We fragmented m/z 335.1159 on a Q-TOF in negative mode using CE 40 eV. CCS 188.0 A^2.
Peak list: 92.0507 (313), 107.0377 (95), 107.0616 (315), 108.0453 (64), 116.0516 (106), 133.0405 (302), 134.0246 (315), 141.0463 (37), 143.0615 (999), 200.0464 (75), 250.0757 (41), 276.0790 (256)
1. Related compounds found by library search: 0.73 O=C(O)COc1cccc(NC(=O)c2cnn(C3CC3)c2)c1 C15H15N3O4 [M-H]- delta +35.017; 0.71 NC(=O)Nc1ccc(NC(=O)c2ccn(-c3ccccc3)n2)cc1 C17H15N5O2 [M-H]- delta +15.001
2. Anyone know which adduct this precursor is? [M-H]-
3. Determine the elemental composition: C18H16N4O3
4. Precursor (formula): C18H15N4O3-
5. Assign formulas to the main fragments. 276.0790 C16H10N3O2-; 200.0464 C10H6N3O2-; 143.0615 C9H7N2-; 134.0246 C7H4NO2-; 92.0507 C6H6N-
6. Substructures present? amide; benzene ring; pyrazole
7. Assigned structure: c1c(C(=O)Nc2cccc(OCC(N)=O)c2)cnn1-c1ccccc1
